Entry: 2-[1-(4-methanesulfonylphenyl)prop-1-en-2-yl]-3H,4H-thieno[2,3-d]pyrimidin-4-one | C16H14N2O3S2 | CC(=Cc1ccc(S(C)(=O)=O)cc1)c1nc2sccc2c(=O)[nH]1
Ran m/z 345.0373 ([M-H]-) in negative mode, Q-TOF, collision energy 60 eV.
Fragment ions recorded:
strong: 140.0504,265.0436 [C15H9N2OS-],266.0512 [C15H10N2OS-],251.0284 [C14H7N2OS-]
medium: 222.0382,264.0367,221.0301
weak: 238.0338 [C14H8NOS-],250.0193 [C14H6N2OS-],123.9853,90.0357,63.9618 [O2S-]
Collision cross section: 188.7
